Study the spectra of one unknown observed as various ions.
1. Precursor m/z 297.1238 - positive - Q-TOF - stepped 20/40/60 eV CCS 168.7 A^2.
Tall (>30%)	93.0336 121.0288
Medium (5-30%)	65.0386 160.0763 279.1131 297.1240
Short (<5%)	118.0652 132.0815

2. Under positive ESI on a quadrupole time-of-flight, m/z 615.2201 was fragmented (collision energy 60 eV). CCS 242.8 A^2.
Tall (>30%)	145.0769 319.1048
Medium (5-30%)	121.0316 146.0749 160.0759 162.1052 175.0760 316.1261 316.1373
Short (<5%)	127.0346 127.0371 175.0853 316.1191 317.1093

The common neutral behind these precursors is 296.1165 from 297.1238 as [M+H]+, 296.1154 from 615.2201 as [2M+Na]+.
Q: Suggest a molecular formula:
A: C17H16N2O3
Q: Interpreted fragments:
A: from the [M+H]+ precursor, 279.1131 C17H15N2O2+, 160.0763 C10H10NO+, 121.0288 C7H5O2+, 93.0336 C6H5O+, 65.0386 C5H5+
Q: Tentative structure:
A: O=C1CC(CNC(=O)c2cccc(O)c2)c2ccccc2N1
